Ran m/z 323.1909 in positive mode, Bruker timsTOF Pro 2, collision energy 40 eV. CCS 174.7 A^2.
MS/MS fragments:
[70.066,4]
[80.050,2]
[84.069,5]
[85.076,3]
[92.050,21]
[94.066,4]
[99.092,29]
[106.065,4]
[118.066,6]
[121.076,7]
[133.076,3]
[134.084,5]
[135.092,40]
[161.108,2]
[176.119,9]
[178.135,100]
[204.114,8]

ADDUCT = [M+H]+
NEUTRAL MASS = 322.1827
PRECURSOR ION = C16H27N4OS+
FRAGMENTS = 178.135 C10H16N3+, 135.092 C8H11N2+, 99.092 C5H11N2+
FORMULA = C16H26N4OS
RDBE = 6
GROUPS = tertiary amine, urea, thioether, pyridine, piperazine
SMILES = CCC(CSC)NC(=O)N1CCN(Cc2ccccn2)CC1
